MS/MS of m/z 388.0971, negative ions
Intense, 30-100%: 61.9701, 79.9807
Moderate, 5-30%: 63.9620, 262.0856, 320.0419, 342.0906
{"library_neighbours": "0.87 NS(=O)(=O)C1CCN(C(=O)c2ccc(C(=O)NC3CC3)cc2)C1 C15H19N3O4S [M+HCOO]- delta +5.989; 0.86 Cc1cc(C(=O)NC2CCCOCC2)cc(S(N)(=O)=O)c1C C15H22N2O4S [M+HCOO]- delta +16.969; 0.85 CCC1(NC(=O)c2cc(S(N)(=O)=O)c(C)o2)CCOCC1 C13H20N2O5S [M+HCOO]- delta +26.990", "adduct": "[M+HCOO]-", "formula": "C17H17N3O3S", "precursor_ion": "C18H18N3O5S-", "smiles": "COc1ccc2c(-c3ccc(CNS(N)(=O)=O)cc3)ccnc2c1", "name": "Enpp-1-IN-1", "instrument": "Orbitrap ID-X", "collision_energy": "NCE 20/30/60 merged"}
